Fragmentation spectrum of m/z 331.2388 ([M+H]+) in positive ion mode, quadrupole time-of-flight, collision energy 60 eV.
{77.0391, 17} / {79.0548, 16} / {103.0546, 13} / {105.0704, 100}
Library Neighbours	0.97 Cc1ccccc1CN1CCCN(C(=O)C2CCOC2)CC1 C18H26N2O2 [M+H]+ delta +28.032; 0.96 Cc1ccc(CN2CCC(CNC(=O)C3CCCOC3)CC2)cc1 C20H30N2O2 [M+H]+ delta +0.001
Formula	C20H30N2O2
Diagnostic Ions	77.0391 = phenyl
Groups	amide, alcohol, tertiary amine, benzene ring
Smiles	Cc1ccccc1CN1CCCN(C(=O)CC(C)(O)C2CC2)CC1
